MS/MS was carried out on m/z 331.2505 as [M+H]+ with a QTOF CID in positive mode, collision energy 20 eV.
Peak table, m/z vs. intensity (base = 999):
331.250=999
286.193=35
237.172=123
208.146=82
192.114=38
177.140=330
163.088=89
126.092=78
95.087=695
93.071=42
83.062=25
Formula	C19H30N4O
Name	(5R,6S)-5-{[(dicyclopropylmethyl)amino]methyl}-1-ethyl-6-(1-methyl-1H-imidazol-2-yl)piperidin-2-one
Smiles	CCN1C(=O)CCC(CNC(C2CC2)C2CC2)C1c1nccn1C
